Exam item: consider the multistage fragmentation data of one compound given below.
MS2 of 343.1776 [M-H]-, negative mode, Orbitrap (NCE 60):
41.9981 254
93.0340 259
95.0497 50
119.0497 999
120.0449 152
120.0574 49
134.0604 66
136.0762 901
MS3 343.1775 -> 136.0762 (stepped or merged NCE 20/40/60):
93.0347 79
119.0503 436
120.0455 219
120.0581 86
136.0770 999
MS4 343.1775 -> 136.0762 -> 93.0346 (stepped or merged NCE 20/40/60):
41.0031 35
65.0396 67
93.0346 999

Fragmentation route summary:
C18H23N4O3- -(C10H13N3O2)-> C8H10NO- -(C2H5N)-> C6H5O-
Formula	C18H24N4O3
Smiles	Cc1c(C2OCCC2NC(=O)NC(C)c2cccc(O)c2)cnn1C
